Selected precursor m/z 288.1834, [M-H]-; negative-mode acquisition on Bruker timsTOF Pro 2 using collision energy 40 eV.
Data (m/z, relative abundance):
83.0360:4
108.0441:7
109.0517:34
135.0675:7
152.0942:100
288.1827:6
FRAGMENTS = 152.0942 C6H10N5-, 135.0675 C6H7N4-, 109.0517 C4H5N4-, 108.0441 C6H6NO-, 83.0360 C2H3N4-
FORMULA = C15H23N5O
SMILES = O=C(CC1CC2CCC1C2)N1CCN(c2nc[nH]n2)CC1
